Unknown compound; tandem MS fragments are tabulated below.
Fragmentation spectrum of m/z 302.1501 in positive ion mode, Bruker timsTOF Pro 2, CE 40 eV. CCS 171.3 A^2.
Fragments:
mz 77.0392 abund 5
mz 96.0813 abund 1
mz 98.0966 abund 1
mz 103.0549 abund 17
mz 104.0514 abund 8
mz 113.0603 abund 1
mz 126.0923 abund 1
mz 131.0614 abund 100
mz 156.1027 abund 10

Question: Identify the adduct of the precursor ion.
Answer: [M+H]+
Question: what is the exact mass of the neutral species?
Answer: 301.1426
Question: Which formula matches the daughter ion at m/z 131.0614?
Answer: C8H7N2+
Question: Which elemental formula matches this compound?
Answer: C16H19N3O3
Question: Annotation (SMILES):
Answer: CC1CN(C(=O)Cn2ncc3ccccc32)CCC1C(=O)O
